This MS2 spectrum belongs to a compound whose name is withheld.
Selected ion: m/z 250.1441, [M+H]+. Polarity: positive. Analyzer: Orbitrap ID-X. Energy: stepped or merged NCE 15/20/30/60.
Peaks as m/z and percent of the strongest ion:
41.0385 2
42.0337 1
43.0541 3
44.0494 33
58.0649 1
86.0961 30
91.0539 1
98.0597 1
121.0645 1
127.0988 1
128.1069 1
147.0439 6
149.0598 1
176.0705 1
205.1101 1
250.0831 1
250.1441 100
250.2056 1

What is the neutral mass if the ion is [M+H]+? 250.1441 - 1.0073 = 249.1368 Da.
Tolerance 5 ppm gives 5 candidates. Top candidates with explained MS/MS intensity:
C14H19NO3 +1.3 ppm, 100%
C7H19N7OS -1.4 ppm, 90%
C11H20FNO4 -3.3 ppm, 89%
C9H20ClN5O +4.8 ppm, 98%
Top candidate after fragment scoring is C14H19NO3 at +1.3 ppm with RDBE 6.
Interpretation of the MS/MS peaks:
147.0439 C9H7O2+, loss of C5H13NO
86.0961 C5H12N+, loss of C9H8O3
44.0494 C2H6N+, loss of C12H14O3
Which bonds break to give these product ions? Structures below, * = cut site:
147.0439 *C1COc2ccc(O)cc2C1*
86.0961 *CCN(*)CCC
ID: CCCN1CCOC2c3cc(O)ccc3OCC21  FORMULA: C14H19NO3
Class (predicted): Organoheterocyclic compounds > Benzopyrans > 1-benzopyrans
